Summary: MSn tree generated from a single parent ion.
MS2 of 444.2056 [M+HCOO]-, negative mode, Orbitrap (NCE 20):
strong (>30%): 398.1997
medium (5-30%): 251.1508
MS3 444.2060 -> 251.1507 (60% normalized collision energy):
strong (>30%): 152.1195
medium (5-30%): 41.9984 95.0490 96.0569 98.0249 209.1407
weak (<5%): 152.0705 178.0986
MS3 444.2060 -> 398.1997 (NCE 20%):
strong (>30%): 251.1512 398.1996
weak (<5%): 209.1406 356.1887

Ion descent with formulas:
C22H27FN5O4- -(C10H8FNO2)-> C12H19N4O2-
C22H27FN5O4- -(CH2O2)-> C21H25FN5O2-
Which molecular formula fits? C21H26FN5O2
Can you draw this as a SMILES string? CC(=O)NC(Cc1c[nH]c2cc(F)ccc12)C(=O)Nc1cc(CC(C)(C)C)[nH]n1
